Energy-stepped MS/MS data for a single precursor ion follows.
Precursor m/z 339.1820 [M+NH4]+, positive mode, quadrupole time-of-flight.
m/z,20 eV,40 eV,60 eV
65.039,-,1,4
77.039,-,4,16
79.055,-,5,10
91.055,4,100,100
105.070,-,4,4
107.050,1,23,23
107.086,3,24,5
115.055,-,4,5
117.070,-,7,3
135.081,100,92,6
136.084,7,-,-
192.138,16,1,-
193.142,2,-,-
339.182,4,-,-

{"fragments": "192.138 C12H18NO+, 107.086 C8H11+, 91.055 C7H7+, 77.039 C6H5+", "formula": "C18H24ClNO2", "smiles": "O=C(O)CCCN(Cc1cccc(Cl)c1)CC1CC2CC2C1"}
